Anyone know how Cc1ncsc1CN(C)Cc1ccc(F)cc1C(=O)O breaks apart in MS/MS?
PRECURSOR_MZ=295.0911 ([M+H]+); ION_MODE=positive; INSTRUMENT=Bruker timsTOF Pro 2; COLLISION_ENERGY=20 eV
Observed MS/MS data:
- tall, 30-100%: 112.022
- medium, 5-30%: 184.078 [C9H11FNO2+],295.092 [C14H16FN2O2S+]
- short, 0-5%: 153.036,182.062 [C9H9FNO2+]
